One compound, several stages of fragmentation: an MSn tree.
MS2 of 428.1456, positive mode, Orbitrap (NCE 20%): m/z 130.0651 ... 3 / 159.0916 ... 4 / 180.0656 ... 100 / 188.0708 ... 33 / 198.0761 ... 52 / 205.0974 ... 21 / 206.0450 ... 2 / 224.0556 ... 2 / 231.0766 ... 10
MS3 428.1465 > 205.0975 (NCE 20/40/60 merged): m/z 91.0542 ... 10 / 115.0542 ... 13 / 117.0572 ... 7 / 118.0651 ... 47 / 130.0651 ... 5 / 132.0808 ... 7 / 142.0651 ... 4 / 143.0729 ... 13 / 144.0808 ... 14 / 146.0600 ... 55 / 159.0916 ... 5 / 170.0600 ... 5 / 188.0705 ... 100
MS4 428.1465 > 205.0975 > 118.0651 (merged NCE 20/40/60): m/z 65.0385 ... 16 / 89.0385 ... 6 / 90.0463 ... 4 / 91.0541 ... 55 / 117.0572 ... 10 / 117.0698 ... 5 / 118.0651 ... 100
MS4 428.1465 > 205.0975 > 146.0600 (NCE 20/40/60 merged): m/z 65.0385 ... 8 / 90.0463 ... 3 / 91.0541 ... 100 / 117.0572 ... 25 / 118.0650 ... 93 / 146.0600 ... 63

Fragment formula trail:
C21H22N3O7+ -(C10H9NO5)-> C11H13N2O2+ -(C3H5NO2)-> C8H8N+
C21H22N3O7+ -(C10H9NO5)-> C11H13N2O2+ -(C2H5NO)-> C9H8NO+
1. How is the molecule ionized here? [M+H]+
2. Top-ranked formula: C21H21N3O7
3. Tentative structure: COc1cc(NC(=O)NC(Cc2c[nH]c3ccccc23)C(=O)O)c(C(=O)O)cc1OC
